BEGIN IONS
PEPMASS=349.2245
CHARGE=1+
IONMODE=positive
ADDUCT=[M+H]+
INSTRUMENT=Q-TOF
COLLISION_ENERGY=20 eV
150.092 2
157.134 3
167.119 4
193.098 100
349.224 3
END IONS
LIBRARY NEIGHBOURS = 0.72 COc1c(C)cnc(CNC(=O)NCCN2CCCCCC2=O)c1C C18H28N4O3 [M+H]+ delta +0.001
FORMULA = C18H28N4O3
FRAGMENTS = 193.098 C10H13N2O2+, 167.119 C9H15N2O+, 157.134 C8H17N2O+
GROUPS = amide, methoxy, urea, pyridine
SMILES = COc1c(C)cnc(CNC(=O)NCCC(=O)NC2CCCC2)c1C
